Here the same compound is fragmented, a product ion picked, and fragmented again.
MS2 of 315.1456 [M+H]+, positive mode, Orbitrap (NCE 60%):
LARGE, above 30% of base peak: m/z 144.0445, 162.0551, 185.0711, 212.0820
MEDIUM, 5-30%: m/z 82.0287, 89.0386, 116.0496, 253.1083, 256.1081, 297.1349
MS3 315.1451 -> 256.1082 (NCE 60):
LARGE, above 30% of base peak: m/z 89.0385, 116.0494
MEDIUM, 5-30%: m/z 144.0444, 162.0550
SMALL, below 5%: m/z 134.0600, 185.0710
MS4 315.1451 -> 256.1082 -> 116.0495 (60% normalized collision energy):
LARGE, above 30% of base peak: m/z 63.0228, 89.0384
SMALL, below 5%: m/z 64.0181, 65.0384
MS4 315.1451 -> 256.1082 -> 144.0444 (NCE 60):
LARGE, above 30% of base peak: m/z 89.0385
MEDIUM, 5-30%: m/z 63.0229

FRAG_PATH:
C16H19N4O3+ -(C2H5NO)-> C14H14N3O2+
1. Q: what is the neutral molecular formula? C16H18N4O3
2. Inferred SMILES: Cc1cc(Nc2ccccc2C(=O)O)nc(N2CCOCC2)n1
